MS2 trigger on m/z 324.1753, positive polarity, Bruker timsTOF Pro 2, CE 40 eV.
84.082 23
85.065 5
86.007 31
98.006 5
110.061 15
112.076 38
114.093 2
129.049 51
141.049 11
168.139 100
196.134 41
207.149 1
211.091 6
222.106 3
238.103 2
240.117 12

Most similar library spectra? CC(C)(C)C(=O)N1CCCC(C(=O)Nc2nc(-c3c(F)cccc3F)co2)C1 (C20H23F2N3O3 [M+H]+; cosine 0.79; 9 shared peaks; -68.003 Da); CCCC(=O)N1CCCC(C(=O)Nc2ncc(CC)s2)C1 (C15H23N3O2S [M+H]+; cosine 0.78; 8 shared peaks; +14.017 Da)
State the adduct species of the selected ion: [M+H]+
What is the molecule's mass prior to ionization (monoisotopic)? 323.1667
Top-ranked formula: C16H25N3O2S
Predicted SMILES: CN(Cc1nccs1)C(=O)C1CCCN(C(=O)C(C)(C)C)C1
